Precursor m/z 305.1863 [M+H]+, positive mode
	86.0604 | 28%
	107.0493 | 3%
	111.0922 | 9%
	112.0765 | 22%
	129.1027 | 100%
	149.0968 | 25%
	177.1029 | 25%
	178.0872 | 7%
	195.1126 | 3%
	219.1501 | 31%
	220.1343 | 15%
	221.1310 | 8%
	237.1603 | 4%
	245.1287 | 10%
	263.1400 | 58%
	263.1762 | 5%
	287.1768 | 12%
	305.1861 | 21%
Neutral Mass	304.1787
Formula	C17H24N2O3
Fragments	263.1400 C14H19N2O3+; 219.1501 C13H19N2O+; 129.1027 C6H13N2O+
Neutral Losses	C3H6 (propene) to 263.1400
Smiles	CC(C)Oc1cccc(CC(=O)N2CCNC(=O)CC2C)c1
Instrument	Bruker timsTOF Pro 2
Collision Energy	20 eV
Ccs	173.2
